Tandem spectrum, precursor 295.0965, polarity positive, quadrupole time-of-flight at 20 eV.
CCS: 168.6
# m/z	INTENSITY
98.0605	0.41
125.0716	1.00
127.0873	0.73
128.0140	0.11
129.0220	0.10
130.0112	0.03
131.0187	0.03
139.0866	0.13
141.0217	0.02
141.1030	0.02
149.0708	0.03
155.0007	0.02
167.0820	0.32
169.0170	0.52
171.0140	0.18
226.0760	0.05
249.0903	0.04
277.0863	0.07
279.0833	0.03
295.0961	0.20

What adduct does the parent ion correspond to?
[M+H]+
Monoisotopic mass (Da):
294.0884
Determine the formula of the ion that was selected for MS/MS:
C13H16ClN4O2+
Which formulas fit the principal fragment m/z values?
277.0863 C13H14ClN4O+, 249.0903 C12H14ClN4+, 169.0170 C7H6ClN2O+, 167.0820 C8H11N2O2+, 139.0866 C7H11N2O+, 129.0220 C5H6ClN2+, 127.0873 C6H11N2O+, 125.0716 C6H9N2O+
Composition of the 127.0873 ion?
C6H11N2O+
Characteristic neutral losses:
H2O (water) to 277.0863
Molecular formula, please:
C13H15ClN4O2
Sum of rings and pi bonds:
8
What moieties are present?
amide, pyridine, pyrazole, aryl chloride
Best-matching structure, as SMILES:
Cc1nn(C)c(C)c1OCC(=O)Nc1ncccc1Cl
